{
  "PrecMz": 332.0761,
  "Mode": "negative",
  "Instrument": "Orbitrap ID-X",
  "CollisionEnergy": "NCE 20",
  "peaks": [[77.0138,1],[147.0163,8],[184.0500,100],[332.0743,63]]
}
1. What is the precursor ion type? [M-H]-
2. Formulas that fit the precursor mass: C15H10F3N5O (-1.1 ppm), C11H19Cl2F2N3O2 (+3.4 ppm), C12H11N7O5 (+3.6 ppm), C12H11F4N5O2 (-4.5 ppm); 36 CHNOPSFCl formulas within 5 ppm
3. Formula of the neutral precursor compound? C15H10F3N5O
4. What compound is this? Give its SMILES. O=C(Nc1ccc(-c2ccn[nH]2)cc1)c1nccc(C(F)(F)F)n1
